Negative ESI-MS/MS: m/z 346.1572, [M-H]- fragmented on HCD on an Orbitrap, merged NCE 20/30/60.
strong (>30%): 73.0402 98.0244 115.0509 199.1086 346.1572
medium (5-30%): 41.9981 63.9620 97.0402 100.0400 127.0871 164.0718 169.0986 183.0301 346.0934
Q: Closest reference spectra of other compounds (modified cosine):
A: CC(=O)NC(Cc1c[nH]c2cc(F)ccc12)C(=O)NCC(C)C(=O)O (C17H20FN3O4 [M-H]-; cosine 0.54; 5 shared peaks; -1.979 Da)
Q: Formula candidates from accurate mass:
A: C18H22FN3O3 (-0.1 ppm), C15H27Cl2N5 (+0.4 ppm), C14H21N9S (+1.2 ppm), C14H26F4NO2P (+2.2 ppm), C16H27FNO4P (-4.9 ppm); 25 CHNOPSFCl formulas within 5 ppm
Q: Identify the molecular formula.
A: C18H22FN3O3
Q: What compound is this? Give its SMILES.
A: CC(=O)NC(Cc1c[nH]c2cc(F)ccc12)C(=O)N1CCC(CO)C1
